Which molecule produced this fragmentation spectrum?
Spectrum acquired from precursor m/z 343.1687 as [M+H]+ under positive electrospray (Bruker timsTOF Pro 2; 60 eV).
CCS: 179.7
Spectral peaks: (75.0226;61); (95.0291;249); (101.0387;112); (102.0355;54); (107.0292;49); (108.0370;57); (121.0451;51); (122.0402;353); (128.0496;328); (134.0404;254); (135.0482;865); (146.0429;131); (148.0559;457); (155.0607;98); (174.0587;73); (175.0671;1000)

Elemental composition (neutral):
C17H19FN6O
Give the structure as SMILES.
COC1CC(c2ncn[nH]2)N(Cc2ccn(-c3ccccc3F)n2)C1
